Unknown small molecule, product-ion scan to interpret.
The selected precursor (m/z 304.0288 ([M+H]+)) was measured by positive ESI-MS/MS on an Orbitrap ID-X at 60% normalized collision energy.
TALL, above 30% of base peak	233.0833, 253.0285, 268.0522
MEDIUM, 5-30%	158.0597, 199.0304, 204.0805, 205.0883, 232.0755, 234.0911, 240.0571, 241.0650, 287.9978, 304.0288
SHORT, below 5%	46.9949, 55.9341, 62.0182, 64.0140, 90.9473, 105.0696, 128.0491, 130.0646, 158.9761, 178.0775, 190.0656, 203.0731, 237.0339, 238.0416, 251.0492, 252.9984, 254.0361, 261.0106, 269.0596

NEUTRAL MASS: 303.0218
PRECURSOR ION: C16H12Cl2NO+
FRAGMENTS: 268.0522 C16H11ClNO+; 253.0285 C15H8ClNO+; 241.0650 C15H12ClN+; 240.0571 C15H11ClN+; 233.0833 C16H11NO+; 232.0755 C16H10NO+; 205.0883 C15H11N+; 204.0805 C15H10N+
NEUTRAL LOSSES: ClH (hydrogen chloride) to 268.0522
FORMULA: C16H11Cl2NO
RDBE: 11
GROUPS: benzene ring, pyridine, aryl chloride
NAME: 4-chloro-3-(4-chlorophenyl)-1-methyl-2(1H)-quinolinone
SMILES: Cn1c(=O)c(-c2ccc(Cl)cc2)c(Cl)c2ccccc21
